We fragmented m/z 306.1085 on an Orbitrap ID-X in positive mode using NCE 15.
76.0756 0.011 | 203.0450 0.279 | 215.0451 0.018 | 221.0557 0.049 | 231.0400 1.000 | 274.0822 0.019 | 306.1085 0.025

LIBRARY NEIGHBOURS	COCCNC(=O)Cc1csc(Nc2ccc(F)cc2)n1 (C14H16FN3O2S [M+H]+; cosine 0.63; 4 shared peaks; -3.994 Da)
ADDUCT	[M+H]+
CANDIDATE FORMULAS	C10H11F4N7 (+0.1 ppm), C14H15N3O5 (+0.2 ppm), C13H21FNO2PS (-0.8 ppm), C9H18F3N3O3S (-2.9 ppm), C7H18ClF2N7S (+3.7 ppm); 22 CHNOPSFCl formulas within 5 ppm
FORMULA	C14H15N3O5
PRECURSOR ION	C14H16N3O5+
FRAGMENTS	231.0400 C11H7N2O4+; 203.0450 C10H7N2O3+
SMILES	COCCNC(=O)Cn1nc(C(=O)O)c2ccccc2c1=O
